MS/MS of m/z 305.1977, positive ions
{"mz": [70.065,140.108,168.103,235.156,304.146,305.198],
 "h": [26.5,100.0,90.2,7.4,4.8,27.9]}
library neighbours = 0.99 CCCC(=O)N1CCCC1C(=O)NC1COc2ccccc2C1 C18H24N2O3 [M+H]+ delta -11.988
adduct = [M+H]+
neutral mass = 304.1899
candidate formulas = C16H24N4O2 (+1.6 ppm), C11H25ClN8 (+4.4 ppm), C11H24F4N4O (+5.9 ppm), C14H23F3N4 (+9.7 ppm); 12 CHNOPSFCl formulas within 10 ppm
formula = C16H24N4O2
rdbe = 7
smiles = N(C(=O)C1CCCN1C(=O)C(C)C)c1cnn2c1CCCC2
name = 1-(2-methylpropanoyl)-N-{4H,5H,6H,7H-pyrazolo[1,5-a]pyridin-3-yl}pyrrolidine-2-carboxamide
instrument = Bruker timsTOF Pro 2
collision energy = 20 eV
ccs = 177.0
